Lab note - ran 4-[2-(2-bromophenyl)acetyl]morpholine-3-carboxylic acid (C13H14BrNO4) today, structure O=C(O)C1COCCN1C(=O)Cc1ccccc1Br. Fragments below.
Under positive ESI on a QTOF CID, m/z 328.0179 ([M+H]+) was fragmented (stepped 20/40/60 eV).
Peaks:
strong (>30%): 168.9652 132.0660 86.0608
medium (5-30%): 90.0468 328.0187 282.0131 89.0391
